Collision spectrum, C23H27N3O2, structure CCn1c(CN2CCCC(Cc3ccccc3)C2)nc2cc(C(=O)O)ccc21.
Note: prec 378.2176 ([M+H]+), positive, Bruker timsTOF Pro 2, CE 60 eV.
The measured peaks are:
<x>82.066 84.081 91.055 96.081 97.089 105.071 115.055 117.071 129.070 131.086 157.077 159.092 175.051 188.144 203.082</x>
<I>100 85 999 248 329 64 78 209 44 41 55 49 113 499 158</I>
Collision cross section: 192.4
